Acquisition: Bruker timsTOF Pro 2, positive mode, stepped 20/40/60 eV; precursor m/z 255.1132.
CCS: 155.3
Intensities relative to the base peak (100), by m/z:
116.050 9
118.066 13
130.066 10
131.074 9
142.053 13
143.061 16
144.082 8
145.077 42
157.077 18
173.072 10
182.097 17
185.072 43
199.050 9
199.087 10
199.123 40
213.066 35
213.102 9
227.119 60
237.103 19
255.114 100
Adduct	[M+H-CH3OH]+
Formula	C16H18N2O3
Smiles	c1(C(=O)OC)c(NC(=O)CC2CC2)c2ccccc2n1C
